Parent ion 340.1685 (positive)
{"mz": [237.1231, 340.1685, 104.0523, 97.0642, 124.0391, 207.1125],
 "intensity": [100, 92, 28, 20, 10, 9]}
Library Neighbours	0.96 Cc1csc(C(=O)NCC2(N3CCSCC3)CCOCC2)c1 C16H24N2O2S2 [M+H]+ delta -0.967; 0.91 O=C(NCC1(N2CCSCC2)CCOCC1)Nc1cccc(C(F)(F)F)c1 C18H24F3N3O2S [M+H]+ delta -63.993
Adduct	[M+H]+
Candidate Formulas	C14H27F2N3S2 (-0.7 ppm), C16H25N3O3S (-1.3 ppm), C17H18FN7 (+1.3 ppm), C16H22F5NO (-2.7 ppm), C9H25N9OS2 (-3.3 ppm); 20 CHNOPSFCl formulas within 5 ppm
Formula	C16H25N3O3S
Precursor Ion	C16H26N3O3S+
Smiles	Cc1noc(C)c1C(=O)NCC1(N2CCSCC2)CCOCC1
Instrument	Orbitrap ID-X
Collision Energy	NCE 20
